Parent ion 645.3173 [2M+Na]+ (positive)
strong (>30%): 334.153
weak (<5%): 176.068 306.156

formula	C18H21N3O2
precursor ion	C36H42N6NaO4+
smiles	CN1CCCCC(c2nc(-c3ccc4c(c3)CCC4)no2)C1=O
instrument	Bruker timsTOF Pro 2
collision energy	60 eV
ccs	246.2
